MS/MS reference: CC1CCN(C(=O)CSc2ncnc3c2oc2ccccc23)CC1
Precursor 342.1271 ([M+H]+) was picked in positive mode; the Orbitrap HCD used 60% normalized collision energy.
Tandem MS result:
215.0275 | 100
98.0963 | 50
112.1119 | 23
56.0495 | 21
175.0087 | 17
171.0553 | 11
243.0224 | 11
70.0650 | 8
169.0397 | 8
55.0542 | 7
100.1120 | 7
69.0698 | 4
